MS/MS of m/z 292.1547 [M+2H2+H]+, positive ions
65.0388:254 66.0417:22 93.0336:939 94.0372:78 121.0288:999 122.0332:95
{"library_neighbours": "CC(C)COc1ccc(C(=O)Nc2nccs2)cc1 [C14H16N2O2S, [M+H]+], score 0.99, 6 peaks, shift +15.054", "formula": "C16H17NO4", "fragments": "121.0288 C7H5O2+; 93.0336 C6H5O+; 65.0388 C5H5+", "smiles": "Cc1ccc2oc(C(=O)NC3CCCC3C(=O)O)cc2c1", "instrument": "Bruker timsTOF Pro 2", "collision_energy": "60 eV", "ccs": "173.5"}
